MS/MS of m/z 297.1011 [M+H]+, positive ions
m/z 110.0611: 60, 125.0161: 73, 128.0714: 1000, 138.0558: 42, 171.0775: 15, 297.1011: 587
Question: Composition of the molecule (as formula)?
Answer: C14H17ClN2O3
Question: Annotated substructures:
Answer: carboxylic acid; amide; tertiary amine; benzene ring; pyrrolidine; aryl chloride
Question: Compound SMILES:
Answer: O=C(CN1CCC(C(=O)O)C1)NCc1ccc(Cl)cc1
Question: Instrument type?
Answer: Bruker timsTOF Pro 2
Question: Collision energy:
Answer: 20 eV
Question: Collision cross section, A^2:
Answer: 175.5
